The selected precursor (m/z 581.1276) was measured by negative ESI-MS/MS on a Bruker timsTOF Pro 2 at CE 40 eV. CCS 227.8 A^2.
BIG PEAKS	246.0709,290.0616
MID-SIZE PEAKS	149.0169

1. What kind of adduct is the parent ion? [2M-H]-
2. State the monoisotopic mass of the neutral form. 291.0678
3. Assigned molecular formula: C13H13N3O3S
4. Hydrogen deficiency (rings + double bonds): 9
5. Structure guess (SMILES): O=C(O)C1CCN(C(=O)c2cnc3snc(C)c3c2)C1
